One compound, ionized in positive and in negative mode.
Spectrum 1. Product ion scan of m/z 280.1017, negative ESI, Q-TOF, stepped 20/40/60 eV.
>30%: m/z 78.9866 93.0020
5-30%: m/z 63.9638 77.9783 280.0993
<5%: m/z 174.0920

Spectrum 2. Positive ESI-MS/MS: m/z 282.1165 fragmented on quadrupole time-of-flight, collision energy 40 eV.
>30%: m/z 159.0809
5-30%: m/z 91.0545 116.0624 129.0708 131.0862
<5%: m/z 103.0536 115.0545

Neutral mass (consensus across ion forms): 281.1090 from 280.1017 as [M-H]-; 281.1092 from 282.1165 as [M+H]+
What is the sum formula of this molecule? C14H19NO3S. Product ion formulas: from the [M-H]- precursor, 93.0020 C2H5O2S-; 78.9866 CH3O2S-; 77.9783 CH2O2S-; 63.9638 O2S-. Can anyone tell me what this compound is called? N-(2-methanesulfonylethyl)-5,6,7,8-tetrahydronaphthalene-2-carboxamide. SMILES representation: CS(=O)(=O)CCNC(=O)c1ccc2c(c1)CCCC2.
